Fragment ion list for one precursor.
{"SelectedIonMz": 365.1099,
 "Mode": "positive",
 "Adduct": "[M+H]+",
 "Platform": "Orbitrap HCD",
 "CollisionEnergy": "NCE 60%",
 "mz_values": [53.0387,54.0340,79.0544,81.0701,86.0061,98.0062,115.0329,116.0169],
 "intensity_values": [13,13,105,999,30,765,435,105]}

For [M+H]+ the neutral molecule weighs 365.1099 - 1.0073 = 364.1026.
We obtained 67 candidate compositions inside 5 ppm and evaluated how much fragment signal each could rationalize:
C16H20N4O2S2 -0.4 ppm, 100%
C10H19F3N4O5S -0.6 ppm, 100%
C15H22ClFN2O3S +0.7 ppm, 100%
C14H22FN2O4PS +1.2 ppm, 100%
C13H18F2N4O4S +2.6 ppm, 100%
Candidate C16H20N4O2S2 preferred (-0.4 ppm, RDBE 9); candidates such as C10H19F3N4O5S achieve the same coverage only with more heteroatom kinds.
Product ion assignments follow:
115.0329 C4H7N2S+, loss of C12H14N2O2S
98.0062 C4H4NS+, loss of C12H17N3O2S
81.0701 C6H9+, loss of C10H12N4O2S2
79.0544 C6H7+, loss of C10H14N4O2S2
Thus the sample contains (1r,4r)-N1,N4-bis[(1,3-thiazol-2-yl)methyl]cyclohexane-1,4-dicarboxamide (C16H20N4O2S2), drawn as C(NC(=O)C1CCC(C(=O)NCc2nccs2)CC1)c1nccs1.
